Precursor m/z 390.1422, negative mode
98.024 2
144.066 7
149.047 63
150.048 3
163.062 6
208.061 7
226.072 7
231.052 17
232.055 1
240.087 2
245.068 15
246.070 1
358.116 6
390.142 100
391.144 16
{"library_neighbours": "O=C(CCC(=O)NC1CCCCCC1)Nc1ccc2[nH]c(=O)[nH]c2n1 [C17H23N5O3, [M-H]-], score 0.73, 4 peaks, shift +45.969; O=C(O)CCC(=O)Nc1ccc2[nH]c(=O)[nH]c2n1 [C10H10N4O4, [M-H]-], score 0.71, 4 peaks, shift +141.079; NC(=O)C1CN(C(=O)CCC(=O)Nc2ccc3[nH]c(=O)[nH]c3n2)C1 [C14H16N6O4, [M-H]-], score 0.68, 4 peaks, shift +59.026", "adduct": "[M-H]-", "candidate_formulas": "C17H21N5O6 (+0.7 ppm), C13H28F2N3O4PS (-2.9 ppm), C14H31Cl2N3O3S (+8.1 ppm); 109 CHNOPSFCl formulas within 10 ppm", "formula": "C17H21N5O6", "precursor_ion": "C17H20N5O6-", "fragments": "358.116 C16H16N5O5-; 245.068 C11H9N4O3-; 231.052 C10H7N4O3-; 226.072 C10H12NO5-; 208.061 C10H10NO4-; 163.062 C7H7N4O-; 149.047 C6H5N4O-; 144.066 C6H10NO3-", "neutral_losses": "CH4O (methanol) to 358.116", "smiles": "COC(=O)C1CC(O)CN(C(=O)CCC(=O)Nc2ccc3[nH]c(=O)[nH]c3n2)C1", "instrument": "Bruker timsTOF Pro 2", "collision_energy": "20 eV", "ccs": "191.0"}
